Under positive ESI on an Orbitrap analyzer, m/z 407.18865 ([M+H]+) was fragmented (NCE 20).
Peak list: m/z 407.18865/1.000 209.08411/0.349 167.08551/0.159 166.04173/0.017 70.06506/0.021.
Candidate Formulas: C22H30O5S (-0.1 ppm), C25H27ClN2O (+0.4 ppm), C14H25F2N8O2P (+1.9 ppm); 63 CHNOPSFCl formulas within 5 ppm
Formula: C25H27ClN2O
Fragments: 209.08411 C11H14ClN2+; 167.08551 C13H11+
Class: Benzene and substituted derivatives / Diphenylmethanes
Smiles: OC(CN1CCN(c2cccc(Cl)c2)CC1)C(c1ccccc1)c1ccccc1
